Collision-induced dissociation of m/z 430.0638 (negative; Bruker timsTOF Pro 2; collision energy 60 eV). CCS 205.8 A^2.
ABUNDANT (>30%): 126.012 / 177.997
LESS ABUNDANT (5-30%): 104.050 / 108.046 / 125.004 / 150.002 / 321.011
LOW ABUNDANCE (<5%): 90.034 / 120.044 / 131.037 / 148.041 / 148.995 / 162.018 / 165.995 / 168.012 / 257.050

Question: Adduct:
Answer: [M-H]-
Question: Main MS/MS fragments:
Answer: 177.997 C8H4NO2S-, 150.002 C7H4NOS-, 126.012 C6H5ClN-
Question: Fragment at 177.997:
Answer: C8H4NO2S-
Question: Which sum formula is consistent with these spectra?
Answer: C20H18ClN3O4S
Question: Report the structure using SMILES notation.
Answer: Cc1ccc(NC(=O)c2cc(C3CC3)on2)cc1S(=O)(=O)Nc1ccccc1Cl
